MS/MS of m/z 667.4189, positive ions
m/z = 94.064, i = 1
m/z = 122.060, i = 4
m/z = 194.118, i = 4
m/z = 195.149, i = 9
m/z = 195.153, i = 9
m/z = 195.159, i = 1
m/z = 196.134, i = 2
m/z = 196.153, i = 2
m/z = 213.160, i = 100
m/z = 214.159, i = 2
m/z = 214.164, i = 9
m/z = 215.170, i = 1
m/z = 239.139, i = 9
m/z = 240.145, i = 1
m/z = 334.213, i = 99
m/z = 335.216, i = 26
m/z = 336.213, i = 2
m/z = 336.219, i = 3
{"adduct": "[2M+H]+", "formula": "C18H27N3O3", "fragments": "334.213 C18H28N3O3+, 239.139 C12H19N2O3+, 213.160 C11H21N2O2+, 195.149 C11H19N2O+, 122.060 C7H8NO+", "rdbe": "7", "smiles": "Cc1cc(C)c(C(=O)N2CCC(CC3OCCC3C(N)=O)CC2)[nH]1", "instrument": "Bruker timsTOF Pro 2", "collision_energy": "stepped 20/40/60 eV", "ccs": "254.5"}
